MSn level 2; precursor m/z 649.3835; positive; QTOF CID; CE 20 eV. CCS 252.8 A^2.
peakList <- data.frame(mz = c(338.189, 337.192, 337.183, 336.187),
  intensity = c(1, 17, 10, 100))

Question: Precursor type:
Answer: [2M+Na]+
Question: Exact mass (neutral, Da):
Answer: 313.1966
Question: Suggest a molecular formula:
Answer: C16H25F2N3O
